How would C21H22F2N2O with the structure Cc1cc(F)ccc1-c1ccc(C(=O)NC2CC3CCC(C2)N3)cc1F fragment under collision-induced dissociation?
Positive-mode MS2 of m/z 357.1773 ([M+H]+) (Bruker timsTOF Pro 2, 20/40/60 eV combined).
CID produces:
strong (>30%): 231.0627 340.1518 357.1779
medium (5-30%): 77.0391 84.0813 91.0550 93.0702 165.0706 183.0614 185.0767 188.0445 203.0674 205.0831 248.0893
weak (<5%): 201.0522
CCS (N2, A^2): 202.7
